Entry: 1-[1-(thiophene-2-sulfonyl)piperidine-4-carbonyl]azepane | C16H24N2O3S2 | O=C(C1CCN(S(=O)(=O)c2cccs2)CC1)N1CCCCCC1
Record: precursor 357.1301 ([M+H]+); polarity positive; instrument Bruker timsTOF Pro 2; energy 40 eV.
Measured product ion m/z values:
Mass | rel. int. | ion
:--- | :--- | :---
146.957 | 1.00 | C4H3O2S2+
100.112 | 0.67 | C6H14N+
175.984 | 0.58 | C5H6NO2S2+
230.031 | 0.34 | C9H12NO2S2+
82.065 | 0.24 | C5H8N+
154.123 | 0.18 | C9H16NO+
98.097 | 0.13 | C6H12N+
148.953 | 0.10 | 
273.126 | 0.08 | C12H21N2O3S+
258.025 | 0.06 | C10H12NO3S2+
177.980 | 0.06 | 
98.990 | 0.05 | 
98.060 | 0.05 | C5H8NO+
166.069 | 0.05 | 
CCS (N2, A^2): 179.7
